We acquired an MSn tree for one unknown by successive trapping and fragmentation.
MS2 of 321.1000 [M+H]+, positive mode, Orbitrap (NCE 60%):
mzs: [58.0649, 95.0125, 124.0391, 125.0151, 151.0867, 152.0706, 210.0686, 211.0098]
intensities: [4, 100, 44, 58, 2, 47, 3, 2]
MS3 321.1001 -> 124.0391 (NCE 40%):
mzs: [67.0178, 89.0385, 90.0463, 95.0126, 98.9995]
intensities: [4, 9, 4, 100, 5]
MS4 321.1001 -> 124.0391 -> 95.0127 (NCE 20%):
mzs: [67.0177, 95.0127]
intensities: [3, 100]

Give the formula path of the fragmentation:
C16H18ClN2O3+ -(C10H12ClNO)-> C6H6NO2+ -(CH3N)-> C5H3O2+
formula: C16H17ClN2O3
name: N-(3-{[(4-chlorophenyl)acetyl]amino}propyl)furan-2-carboxamide
smiles: O=C(Cc1ccc(Cl)cc1)NCCCNC(=O)c1ccco1
